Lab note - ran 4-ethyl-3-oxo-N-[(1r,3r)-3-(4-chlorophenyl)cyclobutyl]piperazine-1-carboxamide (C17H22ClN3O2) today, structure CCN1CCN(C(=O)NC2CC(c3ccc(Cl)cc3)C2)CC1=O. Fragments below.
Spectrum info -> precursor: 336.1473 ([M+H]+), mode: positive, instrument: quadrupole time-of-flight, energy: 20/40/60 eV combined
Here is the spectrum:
| m/z | rel. int. |
|---|---|
| 68.0503 | 25 |
| 72.0821 | 62 |
| 82.0660 | 32 |
| 89.0386 | 23 |
| 99.0918 | 44 |
| 100.0761 | 66 |
| 101.1079 | 246 |
| 115.0550 | 147 |
| 125.0159 | 249 |
| 127.0545 | 51 |
| 127.0873 | 999 |
| 128.0624 | 102 |
| 129.0703 | 457 |
| 129.1028 | 827 |
| 130.0783 | 461 |
| 150.0238 | 20 |
| 155.0822 | 31 |
| 165.0472 | 633 |
| 172.1091 | 123 |
| 336.1482 | 163 |
